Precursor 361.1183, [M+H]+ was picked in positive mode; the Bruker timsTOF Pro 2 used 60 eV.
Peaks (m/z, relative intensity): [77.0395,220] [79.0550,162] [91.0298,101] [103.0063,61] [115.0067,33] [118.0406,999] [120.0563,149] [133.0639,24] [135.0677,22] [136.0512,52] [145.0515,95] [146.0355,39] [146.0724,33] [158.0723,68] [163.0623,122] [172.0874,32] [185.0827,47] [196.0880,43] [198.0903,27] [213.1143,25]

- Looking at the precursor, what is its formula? C16H18ClN6O2+
- Which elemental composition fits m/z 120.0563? C6H6N3+
- Which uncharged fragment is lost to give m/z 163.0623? C9H11ClN2O
- Formula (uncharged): C16H17ClN6O2
- What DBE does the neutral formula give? 11
- SMILES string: O=C(NC1CC(Cn2cc(Cl)cn2)CC1O)c1ccn2ccnc2n1
